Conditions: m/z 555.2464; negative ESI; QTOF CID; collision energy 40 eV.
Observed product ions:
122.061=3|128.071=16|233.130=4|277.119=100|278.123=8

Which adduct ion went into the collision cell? [2M-H]-. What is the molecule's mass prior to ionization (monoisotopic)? 278.1267. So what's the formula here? C14H18N2O4. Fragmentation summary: 277.119 C14H17N2O4-, 233.130 C13H17N2O2-, 128.071 C6H10NO2-, 122.061 C7H8NO-. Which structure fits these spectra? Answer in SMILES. Cc1cccn(CC(=O)N2CCC(C(=O)O)CC2)c1=O.
